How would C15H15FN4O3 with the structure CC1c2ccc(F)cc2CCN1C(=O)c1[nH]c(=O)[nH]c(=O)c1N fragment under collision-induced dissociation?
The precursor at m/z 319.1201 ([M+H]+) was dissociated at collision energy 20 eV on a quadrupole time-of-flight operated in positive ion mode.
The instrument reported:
LARGE [30-100%] | 154.025 / 166.103 / 302.095 / 319.121
MEDIUM [5-30%] | 149.077 / 150.075 / 181.036 / 274.100
Collision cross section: 172.2
